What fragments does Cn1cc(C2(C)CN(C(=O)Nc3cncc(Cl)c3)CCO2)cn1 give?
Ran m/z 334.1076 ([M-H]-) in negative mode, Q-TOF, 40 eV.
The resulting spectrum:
96.045=100
127.007=36
175.078=17
CCS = 196.6
